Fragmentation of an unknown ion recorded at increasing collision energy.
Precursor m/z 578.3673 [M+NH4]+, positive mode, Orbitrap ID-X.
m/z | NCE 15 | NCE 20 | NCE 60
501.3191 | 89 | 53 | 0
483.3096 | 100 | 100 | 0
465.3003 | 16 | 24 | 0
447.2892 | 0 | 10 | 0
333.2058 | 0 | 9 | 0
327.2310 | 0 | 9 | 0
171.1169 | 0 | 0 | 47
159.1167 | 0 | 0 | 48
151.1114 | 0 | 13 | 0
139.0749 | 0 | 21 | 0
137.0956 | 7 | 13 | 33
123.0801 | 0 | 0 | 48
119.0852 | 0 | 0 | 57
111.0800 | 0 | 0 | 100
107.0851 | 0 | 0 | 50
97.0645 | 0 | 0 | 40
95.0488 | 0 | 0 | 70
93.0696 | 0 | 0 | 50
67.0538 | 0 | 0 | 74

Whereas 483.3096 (C30H43O5+) is the most intense fragment under gentle conditions, 111.0800 (C7H11O+) prevails under harsh ones.
Formula	C32H48O8
Class	Lipids and lipid-like molecules / Steroids and steroid derivatives
Smiles	CC(=O)OC(C)(C)C=CC(=O)C(C)(O)C1C(O)CC2(C)C3CC=C4C(CC(O)C(O)C4(C)C)C3(C)C(=O)CC12C
Name	CUCURBITACIN Q1
Main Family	Elaeocarpaceae
